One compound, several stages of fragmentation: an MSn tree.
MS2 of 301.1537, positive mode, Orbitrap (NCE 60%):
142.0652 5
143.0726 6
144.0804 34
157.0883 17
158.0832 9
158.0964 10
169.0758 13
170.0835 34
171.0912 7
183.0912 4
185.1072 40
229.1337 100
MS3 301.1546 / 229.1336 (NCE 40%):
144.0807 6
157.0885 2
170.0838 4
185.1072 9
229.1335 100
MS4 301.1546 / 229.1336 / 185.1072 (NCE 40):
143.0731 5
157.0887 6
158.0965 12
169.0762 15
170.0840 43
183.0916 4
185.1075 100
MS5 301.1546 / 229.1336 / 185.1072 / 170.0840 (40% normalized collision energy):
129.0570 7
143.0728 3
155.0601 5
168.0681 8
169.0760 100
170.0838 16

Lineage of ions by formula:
C17H21N2O3+, minus C3H4O2 gives C14H17N2O+, minus C2H4O gives C12H13N2+, minus CH3 gives C11H10N2+
Question: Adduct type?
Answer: [M+H]+
Question: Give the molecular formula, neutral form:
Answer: C17H20N2O3
Question: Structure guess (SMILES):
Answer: CCOC(=O)c1cnc2ccc(C)cc2c1N1CCOCC1
